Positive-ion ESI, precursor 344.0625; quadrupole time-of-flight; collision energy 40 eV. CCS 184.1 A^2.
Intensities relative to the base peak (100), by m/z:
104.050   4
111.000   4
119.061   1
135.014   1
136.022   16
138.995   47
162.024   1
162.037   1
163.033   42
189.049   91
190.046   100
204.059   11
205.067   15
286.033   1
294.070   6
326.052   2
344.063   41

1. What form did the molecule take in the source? [M+H]+
2. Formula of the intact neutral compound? C17H14ClN3OS
3. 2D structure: CC(NC(=O)c1ccccc1Cl)c1nc(-c2cccnc2)cs1
